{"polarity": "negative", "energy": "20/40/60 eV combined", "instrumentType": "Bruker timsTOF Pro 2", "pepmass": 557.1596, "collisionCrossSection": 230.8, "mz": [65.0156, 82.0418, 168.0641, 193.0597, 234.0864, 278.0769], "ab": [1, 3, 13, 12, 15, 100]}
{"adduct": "[2M-H]-", "formula": "C10H12F3N3O3", "precursor_ion": "C20H23F6N6O6-", "fragments": "234.0864 C9H11F3N3O-, 168.0641 C6H9F3NO-", "groups": "carboxylic acid, amide, pyrazole, trifluoromethyl", "smiles": "CC(C)(CC(=O)Nc1cc(C(=O)O)[nH]n1)C(F)(F)F"}
